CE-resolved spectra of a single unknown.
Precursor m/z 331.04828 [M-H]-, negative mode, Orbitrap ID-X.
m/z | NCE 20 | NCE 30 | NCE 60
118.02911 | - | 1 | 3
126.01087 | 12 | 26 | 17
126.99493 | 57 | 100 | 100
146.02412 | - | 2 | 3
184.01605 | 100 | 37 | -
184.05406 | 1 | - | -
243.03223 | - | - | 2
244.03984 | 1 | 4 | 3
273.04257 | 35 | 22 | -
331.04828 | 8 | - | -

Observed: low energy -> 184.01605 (C8H7ClNO2-) base peak; high energy -> 126.99493 (C6H4ClO-) base peak.
{"fragments": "273.04257 C14H10ClN2O2-; 184.01605 C8H7ClNO2-; 126.99493 C6H4ClO-", "formula": "C16H13ClN2O4", "smiles": "O=C(COc1cccc(Cl)c1)NN=Cc1ccc2c(c1)OCO2"}
